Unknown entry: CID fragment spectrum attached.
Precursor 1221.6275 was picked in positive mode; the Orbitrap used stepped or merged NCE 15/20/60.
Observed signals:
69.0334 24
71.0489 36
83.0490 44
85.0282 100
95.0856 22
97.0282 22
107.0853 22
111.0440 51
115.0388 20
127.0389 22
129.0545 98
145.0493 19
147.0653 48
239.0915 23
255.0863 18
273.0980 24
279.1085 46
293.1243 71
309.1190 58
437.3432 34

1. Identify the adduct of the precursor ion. [M+H]+
2. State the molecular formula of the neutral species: C59H96O26
3. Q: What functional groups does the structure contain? ester; alcohol; glycoside; steroid-type tetracycle
4. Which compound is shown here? Anemoside B4
5. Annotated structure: C=C(C)C1CCC2(C(=O)OC3OC(COC4OC(CO)C(OC5OC(C)C(O)C(O)C5O)C(O)C4O)C(O)C(O)C3O)CCC3(C)C(CCC4C5(C)CCC(OC6OCC(O)C(O)C6OC6OC(C)C(O)C(O)C6O)C(C)(CO)C5CCC43C)C12
